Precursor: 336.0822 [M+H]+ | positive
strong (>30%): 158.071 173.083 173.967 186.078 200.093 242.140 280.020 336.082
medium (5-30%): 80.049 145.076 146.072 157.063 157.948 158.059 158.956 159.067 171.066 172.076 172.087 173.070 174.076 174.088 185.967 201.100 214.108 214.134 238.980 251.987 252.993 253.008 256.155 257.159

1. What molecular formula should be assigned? C14H18BrN5
2. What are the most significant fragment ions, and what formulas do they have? 280.020 C10H11BrN5+, 200.093 C10H10N5+, 173.967 C4H5BrN3+
3. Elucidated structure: CC(C)Cn1ncc(Nc2ncncc2Br)c1C1CC1
4. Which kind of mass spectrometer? Bruker timsTOF Pro 2
5. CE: 40 eV
6. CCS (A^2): 173.2
